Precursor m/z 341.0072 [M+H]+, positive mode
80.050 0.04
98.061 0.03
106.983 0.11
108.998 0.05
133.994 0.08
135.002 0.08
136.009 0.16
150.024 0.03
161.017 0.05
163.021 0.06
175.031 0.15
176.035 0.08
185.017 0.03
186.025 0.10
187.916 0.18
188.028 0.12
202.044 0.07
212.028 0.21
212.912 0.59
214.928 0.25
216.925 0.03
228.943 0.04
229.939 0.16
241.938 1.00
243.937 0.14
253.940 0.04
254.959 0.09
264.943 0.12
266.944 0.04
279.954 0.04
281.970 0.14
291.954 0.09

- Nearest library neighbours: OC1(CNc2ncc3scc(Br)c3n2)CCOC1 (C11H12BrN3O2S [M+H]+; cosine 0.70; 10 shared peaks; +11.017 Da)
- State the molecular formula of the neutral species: C12H13BrN4OS
- Major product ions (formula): 241.938 C7H5BrN3S+, 229.939 C6H5BrN3S+, 214.928 C6H4BrN2S+, 212.912 C6H2BrN2S+, 212.028 C11H6N3S+
- Resolved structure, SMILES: c12sc(Br)cc1ncnc2N1CCC(C(=O)NC)C1
- Instrument: Bruker timsTOF Pro 2
- Which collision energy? 60 eV
- CCS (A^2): 168.3
